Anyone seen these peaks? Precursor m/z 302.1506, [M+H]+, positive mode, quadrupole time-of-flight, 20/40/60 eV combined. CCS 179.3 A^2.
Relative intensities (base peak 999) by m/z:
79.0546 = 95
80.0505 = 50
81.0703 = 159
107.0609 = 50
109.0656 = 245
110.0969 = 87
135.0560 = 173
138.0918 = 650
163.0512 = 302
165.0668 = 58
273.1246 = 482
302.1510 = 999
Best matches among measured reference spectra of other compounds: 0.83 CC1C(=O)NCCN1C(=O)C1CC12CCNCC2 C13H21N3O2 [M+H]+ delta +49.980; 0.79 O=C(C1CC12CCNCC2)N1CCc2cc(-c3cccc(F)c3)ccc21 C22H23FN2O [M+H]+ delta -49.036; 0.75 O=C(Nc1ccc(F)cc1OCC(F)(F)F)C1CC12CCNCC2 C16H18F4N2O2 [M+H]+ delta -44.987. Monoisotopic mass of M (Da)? 301.1426. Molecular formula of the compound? C16H19N3O3. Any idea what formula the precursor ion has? C16H20N3O3+. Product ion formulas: 273.1246 C15H17N2O3+; 163.0512 C8H7N2O2+; 138.0918 C8H12NO+; 135.0560 C7H7N2O+; 109.0656 C7H9O+. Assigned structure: O=C1COc2cc(NC(=O)C3CC34CCNCC4)ccc2N1.
